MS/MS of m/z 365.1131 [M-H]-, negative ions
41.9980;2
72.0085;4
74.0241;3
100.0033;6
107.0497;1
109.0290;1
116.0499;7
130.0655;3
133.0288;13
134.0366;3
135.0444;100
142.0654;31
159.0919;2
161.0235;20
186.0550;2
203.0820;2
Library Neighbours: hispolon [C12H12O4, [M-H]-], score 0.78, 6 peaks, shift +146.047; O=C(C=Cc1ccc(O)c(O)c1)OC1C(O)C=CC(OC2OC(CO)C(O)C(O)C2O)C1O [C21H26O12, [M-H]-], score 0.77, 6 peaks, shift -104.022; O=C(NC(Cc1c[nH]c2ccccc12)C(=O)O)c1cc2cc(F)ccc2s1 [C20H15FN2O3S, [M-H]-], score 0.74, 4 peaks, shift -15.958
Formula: C20H18N2O5
Fragments: 161.0235 C9H5O3-; 142.0654 C10H8N-; 135.0444 C8H7O2-; 133.0288 C8H5O2-; 130.0655 C9H8N-; 116.0499 C8H6N-; 100.0033 C3H2NO3-; 72.0085 C2H2NO2-
Class: Carboxylic acids and derivatives
Smiles: O=C(C=Cc1ccc(O)c(O)c1)NC(Cc1c[nH]c2ccccc12)C(=O)O
Name: N-Caffeoyltryptophan
Main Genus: Coffea
Instrument: Orbitrap ID-X
Collision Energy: 60% (normalized)
